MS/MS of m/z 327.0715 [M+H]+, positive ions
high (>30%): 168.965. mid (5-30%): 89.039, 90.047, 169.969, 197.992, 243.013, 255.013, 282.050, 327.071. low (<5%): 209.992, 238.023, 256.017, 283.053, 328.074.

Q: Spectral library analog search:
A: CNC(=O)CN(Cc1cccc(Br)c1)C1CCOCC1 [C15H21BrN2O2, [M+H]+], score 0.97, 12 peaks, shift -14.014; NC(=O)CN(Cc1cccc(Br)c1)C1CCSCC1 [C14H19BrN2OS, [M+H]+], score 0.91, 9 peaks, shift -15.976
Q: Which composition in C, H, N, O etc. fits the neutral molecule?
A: C14H19BrN2O2
Q: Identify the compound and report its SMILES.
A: NC(=O)CN(Cc1cccc(Br)c1)C1CCOCC1
Q: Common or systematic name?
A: 2-{[(3-bromophenyl)methyl](oxan-4-yl)amino}acetamide
Q: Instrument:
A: Bruker timsTOF Pro 2
Q: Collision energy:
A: stepped 20/40/60 eV
Q: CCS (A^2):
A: 167.4
